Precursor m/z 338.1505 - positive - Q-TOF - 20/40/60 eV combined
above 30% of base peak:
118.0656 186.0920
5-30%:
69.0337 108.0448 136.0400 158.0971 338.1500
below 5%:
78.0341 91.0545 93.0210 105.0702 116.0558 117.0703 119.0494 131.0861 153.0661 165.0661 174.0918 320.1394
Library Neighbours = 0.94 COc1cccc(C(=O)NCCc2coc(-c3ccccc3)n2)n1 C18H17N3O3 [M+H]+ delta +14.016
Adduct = [M+H]+
Formula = C19H19N3O3
Fragments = 186.0920 C12H12NO+; 158.0971 C11H12N+; 136.0400 C7H6NO2+; 118.0656 C8H8N+; 108.0448 C6H6NO+
Rdbe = 12
Groups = amide; methoxy; benzene ring; pyridine
Smiles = COc1ccc(C(=O)NCCc2coc(-c3ccc(C)cc3)n2)nc1
Name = 5-methoxy-N-{2-[2-(4-methylphenyl)-1,3-oxazol-4-yl]ethyl}pyridine-2-carboxamide
